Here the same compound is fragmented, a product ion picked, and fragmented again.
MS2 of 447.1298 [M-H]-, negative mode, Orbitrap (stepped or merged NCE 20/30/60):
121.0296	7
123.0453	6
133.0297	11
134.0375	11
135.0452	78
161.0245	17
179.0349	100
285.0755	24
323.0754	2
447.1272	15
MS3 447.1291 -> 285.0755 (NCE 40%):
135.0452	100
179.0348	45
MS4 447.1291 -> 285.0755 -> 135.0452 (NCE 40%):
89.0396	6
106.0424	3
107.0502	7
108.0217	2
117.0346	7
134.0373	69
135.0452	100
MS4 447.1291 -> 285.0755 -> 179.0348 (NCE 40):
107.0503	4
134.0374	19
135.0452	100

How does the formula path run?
C22H23O10- -(C6H10O5)-> C16H13O5- -(C8H6O3)-> C8H7O2-
C22H23O10- -(C6H10O5)-> C16H13O5- -(C7H6O)-> C9H7O4-
MolecularFormula: C22H24O10. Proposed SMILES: O=C(C=Cc1ccc(O)c(O)c1)OCc1ccccc1OC1OC(CO)C(O)C(O)C1O. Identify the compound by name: populoside.
